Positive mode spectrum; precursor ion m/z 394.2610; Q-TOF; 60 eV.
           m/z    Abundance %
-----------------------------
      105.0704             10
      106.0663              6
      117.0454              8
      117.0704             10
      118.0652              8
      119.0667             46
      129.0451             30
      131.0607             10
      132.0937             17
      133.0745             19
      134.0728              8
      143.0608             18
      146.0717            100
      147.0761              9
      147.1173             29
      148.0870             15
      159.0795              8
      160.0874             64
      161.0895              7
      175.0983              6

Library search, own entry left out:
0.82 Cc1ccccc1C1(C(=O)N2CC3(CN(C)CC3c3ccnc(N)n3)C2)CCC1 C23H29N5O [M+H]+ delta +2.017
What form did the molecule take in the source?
[M+H]+
What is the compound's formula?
C23H31N5O
Which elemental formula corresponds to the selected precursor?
C23H32N5O+
Translate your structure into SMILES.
CN1CC(c2ccnc(N)n2)C2(C1)CN(C(=O)Cc1ccc(C(C)(C)C)cc1)C2
